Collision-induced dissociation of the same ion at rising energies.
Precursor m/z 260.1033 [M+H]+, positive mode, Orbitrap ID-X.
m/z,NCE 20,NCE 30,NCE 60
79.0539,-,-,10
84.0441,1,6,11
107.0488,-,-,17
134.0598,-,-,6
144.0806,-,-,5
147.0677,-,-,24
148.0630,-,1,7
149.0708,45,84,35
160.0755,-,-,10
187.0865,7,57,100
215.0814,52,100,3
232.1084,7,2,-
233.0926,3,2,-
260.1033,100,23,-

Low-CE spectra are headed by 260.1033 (C13H14N3O3+); high-CE spectra are headed by 187.0865 (C11H11N2O+).
- What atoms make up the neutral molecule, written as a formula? C13H13N3O3
- Output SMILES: Cc1ccc2oc(NC3CCC(=O)NC3=O)nc2c1
